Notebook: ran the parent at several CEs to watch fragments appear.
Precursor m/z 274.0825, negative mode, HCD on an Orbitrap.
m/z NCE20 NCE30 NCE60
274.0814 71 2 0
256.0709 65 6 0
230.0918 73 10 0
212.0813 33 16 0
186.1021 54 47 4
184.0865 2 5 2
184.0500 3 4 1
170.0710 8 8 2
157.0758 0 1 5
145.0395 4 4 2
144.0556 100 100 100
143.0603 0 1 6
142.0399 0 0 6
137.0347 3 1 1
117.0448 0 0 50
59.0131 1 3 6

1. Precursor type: [M-H]-
2. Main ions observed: 256.0709 C13H10N3O3-, 230.0918 C12H12N3O2-, 212.0813 C12H10N3O-, 186.1021 C11H12N3-, 144.0556 C8H6N3-
3. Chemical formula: C13H13N3O4
4. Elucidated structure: O=C(O)CCC(Nc1ncnc2ccccc12)C(=O)O
